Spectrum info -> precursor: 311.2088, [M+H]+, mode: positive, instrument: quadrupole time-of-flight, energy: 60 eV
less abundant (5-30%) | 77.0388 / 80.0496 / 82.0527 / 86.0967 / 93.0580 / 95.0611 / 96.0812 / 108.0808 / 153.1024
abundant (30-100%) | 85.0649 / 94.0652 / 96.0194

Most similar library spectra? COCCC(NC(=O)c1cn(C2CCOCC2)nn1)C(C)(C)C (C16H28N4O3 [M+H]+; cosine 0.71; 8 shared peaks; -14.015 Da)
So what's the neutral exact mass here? 310.2005
Which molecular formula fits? C15H26N4O3
Which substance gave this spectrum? N-(1-ethoxy-3-methylbutan-2-yl)-1-(oxan-4-yl)-1H-1,2,3-triazole-4-carboxamide
Deduced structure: CCOCC(NC(=O)c1cn(C2CCOCC2)nn1)C(C)C
